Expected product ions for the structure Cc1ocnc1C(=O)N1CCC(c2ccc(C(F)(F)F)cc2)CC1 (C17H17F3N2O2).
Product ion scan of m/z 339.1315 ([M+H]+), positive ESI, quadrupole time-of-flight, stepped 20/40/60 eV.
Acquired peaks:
big peaks, >30%: m/z 110.024 339.132
mid-size peaks, 5-30%: m/z 68.013 319.125
small peaks, <5%: m/z 230.116
